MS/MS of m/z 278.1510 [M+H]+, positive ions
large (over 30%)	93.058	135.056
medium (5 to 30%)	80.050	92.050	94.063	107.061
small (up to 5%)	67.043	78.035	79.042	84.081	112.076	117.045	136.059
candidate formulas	C11H20FN3O4 (-0.2 ppm), C14H19N3O3 (+3.9 ppm), C14H19F4N (-5.9 ppm), C9H17F2N7O (-9.2 ppm); 12 CHNOPSFCl formulas within 10 ppm
formula	C14H19N3O3
fragments	135.056 C7H7N2O+; 107.061 C6H7N2+; 93.058 C6H7N+; 92.050 C6H6N+; 84.081 C5H10N+; 80.050 C5H6N+
diagnostic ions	84.081 = tetrahydropyridinium (piperidine type)
smiles	C(=O)(OC)C1CCN(C(=O)NCc2ccncc2)CC1
instrument	Bruker timsTOF Pro 2
collision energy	60 eV
ccs	169.6
